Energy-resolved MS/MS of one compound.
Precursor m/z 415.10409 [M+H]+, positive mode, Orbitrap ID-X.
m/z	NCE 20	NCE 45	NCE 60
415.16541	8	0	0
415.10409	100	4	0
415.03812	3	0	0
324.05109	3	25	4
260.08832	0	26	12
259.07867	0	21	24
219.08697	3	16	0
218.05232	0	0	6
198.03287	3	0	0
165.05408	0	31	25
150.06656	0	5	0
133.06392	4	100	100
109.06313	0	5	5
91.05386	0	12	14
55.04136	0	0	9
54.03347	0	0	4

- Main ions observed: 91.05386 C7H7+
- Which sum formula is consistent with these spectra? C20H16F2N4O2S
- Molecular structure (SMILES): Cc1nnc2ccc(S(=O)(=O)N(Cc3ccccc3)c3cc(F)cc(F)c3)cn12
